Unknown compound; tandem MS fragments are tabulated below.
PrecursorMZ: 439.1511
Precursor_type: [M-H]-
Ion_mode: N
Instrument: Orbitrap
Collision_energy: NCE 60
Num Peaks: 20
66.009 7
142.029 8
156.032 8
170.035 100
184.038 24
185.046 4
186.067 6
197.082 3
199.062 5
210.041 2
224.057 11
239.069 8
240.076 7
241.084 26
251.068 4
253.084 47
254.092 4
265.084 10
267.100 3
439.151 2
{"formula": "C22H19F3N6O", "smiles": "Cn1c(-c2n[nH]c(=O)c3ccccc23)nnc1N1CCC(c2ccc(C(F)(F)F)cc2)C1"}
